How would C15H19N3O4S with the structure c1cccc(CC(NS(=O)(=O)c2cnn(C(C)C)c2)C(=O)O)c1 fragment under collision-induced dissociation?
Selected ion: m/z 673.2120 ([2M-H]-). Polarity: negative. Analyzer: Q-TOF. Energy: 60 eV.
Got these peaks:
strong (>30%): 173.039
medium (5-30%): 109.077 188.050 336.103
weak (<5%): 147.045
